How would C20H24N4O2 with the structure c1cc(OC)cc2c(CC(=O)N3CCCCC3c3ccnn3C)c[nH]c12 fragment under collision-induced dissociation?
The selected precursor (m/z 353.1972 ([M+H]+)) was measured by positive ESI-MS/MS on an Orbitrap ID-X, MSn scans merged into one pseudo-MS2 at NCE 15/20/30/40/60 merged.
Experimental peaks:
strong (>30%): 84.0807 [C5H10N+] 160.0756 [C10H10NO+] 353.1970 [C20H25N4O2+]
medium (5-30%): 83.0601 [C4H7N2+] 95.0602 [C5H7N2+] 145.0521 [C9H7NO+] 149.1073 [C9H13N2+] 271.1443 [C16H19N2O2+]
